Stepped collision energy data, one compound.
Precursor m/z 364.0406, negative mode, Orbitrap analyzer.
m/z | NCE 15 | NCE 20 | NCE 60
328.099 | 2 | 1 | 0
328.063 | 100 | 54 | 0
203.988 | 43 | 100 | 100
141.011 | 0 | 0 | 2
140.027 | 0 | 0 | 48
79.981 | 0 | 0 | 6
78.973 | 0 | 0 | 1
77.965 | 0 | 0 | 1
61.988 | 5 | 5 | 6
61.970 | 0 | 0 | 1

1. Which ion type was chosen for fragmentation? [M+Cl]-
2. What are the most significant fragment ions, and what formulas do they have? 328.063 C12H15ClN5O2S-
3. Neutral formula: C12H16ClN5O2S
4. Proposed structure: Cc1cc(S(=O)(=O)NCc2nc(N(C)C)n[nH]2)ccc1Cl
